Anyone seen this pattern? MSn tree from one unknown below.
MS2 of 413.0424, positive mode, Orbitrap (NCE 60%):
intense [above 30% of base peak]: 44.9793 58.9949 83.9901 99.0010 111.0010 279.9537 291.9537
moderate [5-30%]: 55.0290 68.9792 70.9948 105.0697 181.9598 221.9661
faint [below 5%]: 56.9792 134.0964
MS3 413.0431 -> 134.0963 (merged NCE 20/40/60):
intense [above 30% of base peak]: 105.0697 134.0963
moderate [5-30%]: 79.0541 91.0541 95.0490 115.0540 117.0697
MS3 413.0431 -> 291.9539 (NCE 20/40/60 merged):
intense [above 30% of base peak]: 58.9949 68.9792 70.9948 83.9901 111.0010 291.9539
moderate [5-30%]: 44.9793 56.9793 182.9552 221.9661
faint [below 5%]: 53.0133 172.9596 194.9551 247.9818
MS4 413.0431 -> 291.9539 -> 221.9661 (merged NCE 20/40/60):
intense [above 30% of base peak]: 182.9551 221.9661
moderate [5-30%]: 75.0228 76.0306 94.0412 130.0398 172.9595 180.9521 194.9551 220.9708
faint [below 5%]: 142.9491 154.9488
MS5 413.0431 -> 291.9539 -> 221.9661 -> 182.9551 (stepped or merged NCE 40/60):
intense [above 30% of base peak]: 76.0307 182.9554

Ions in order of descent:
C19H18BrN4S+ -(C10H6BrN3S)-> C9H12N+
C19H18BrN4S+ -(C8H11N)-> C11H7BrN3S+
{"adduct": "[M+H]+", "formula": "C19H17BrN4S", "smiles": "n1nc2sc(CNCCc3ccccc3)cn2c1-c1ccc(Br)cc1"}
